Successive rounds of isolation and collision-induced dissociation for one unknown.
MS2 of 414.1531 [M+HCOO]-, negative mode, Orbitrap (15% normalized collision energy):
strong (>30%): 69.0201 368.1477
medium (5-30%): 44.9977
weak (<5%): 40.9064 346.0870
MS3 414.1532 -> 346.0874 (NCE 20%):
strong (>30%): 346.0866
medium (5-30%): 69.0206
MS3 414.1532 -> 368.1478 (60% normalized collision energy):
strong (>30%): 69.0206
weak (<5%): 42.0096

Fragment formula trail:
C18H20N7O5- -(CH2O2)-> C17H18N7O3-
formula	C17H19N7O3
smiles	c1nnn(CCNC(=O)CN2C(=O)c3ccccc3N3C(=O)CCC23C)n1
